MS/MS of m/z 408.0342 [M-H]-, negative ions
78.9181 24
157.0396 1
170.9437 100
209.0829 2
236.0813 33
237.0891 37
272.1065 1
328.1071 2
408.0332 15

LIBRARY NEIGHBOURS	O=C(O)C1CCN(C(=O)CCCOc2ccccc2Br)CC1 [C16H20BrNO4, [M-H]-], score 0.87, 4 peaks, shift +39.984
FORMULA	C20H16BrN3O2
FRAGMENTS	237.0891 C14H11N3O-, 236.0813 C14H10N3O-, 78.9181 Br-
DIAGNOSTIC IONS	78.9181 = bromide
GROUPS	amide; benzene ring; pyridine; aryl bromide
SMILES	O=C(NN=Cc1ccncc1)c1ccc(COc2ccccc2Br)cc1
INSTRUMENT	Orbitrap ID-X
COLLISION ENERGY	NCE 20%
